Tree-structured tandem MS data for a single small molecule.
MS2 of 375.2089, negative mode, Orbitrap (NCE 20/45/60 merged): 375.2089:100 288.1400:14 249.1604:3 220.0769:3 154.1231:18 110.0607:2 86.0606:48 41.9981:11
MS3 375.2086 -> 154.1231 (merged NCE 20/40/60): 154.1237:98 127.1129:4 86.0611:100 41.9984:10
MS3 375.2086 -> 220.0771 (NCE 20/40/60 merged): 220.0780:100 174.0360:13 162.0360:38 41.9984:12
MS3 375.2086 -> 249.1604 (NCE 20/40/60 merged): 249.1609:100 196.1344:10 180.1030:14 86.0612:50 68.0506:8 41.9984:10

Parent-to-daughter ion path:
C21H28FN2O3- -(C12H12FNO2)-> C9H16NO-
C21H28FN2O3- -(C7H7FO)-> C14H21N2O2-
Q: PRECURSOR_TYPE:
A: [M-H]-
Q: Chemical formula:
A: C21H29FN2O3
Q: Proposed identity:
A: N-[4-(4-fluorophenyl)oxan-4-yl]-1-(2-methylpropanoyl)piperidine-4-carboxamide
Q: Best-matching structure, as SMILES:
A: C1CC(NC(=O)C2CCN(C(=O)C(C)C)CC2)(c2ccc(F)cc2)CCO1
